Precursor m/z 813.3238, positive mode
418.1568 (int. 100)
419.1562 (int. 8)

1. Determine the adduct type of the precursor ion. [2M+Na]+
2. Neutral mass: 395.1657
3. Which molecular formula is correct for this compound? C19H23F2N3O4
4. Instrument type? Bruker timsTOF Pro 2
5. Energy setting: stepped 20/40/60 eV
6. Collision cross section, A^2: 263.4
